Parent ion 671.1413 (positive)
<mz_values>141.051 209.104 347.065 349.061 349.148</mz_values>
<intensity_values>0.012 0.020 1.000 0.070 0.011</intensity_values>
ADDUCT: [2M+Na]+
FORMULA: C12H15F3N2O3S
SMILES: CC(=O)NCCNS(=O)(=O)c1ccc(C)c(C(F)(F)F)c1
INSTRUMENT: Bruker timsTOF Pro 2
COLLISION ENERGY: 40 eV
CCS: 238.9
